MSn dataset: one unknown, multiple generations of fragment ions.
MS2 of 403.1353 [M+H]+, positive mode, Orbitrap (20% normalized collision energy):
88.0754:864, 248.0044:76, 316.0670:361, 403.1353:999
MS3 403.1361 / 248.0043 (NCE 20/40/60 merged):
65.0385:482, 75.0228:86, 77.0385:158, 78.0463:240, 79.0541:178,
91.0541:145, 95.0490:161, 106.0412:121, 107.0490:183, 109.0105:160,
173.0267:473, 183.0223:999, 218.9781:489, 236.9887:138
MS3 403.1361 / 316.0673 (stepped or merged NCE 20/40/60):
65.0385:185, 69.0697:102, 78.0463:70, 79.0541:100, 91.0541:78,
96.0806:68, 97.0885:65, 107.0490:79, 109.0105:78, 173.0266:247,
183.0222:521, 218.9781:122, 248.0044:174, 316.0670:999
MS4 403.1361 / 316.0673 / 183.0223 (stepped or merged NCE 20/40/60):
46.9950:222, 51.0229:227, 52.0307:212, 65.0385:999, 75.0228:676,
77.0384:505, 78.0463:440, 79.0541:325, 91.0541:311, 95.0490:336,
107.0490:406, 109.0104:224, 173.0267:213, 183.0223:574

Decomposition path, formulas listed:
C17H27N2O5S2+, minus C9H17NO gives C8H10NO4S2+
C17H27N2O5S2+, minus C4H9NO gives C13H18NO4S2+
formula: C17H26N2O5S2
smiles: O1CCN(C2(C)CCN(S(=O)(=O)c3cccc(S(C)(=O)=O)c3)CC2)CC1
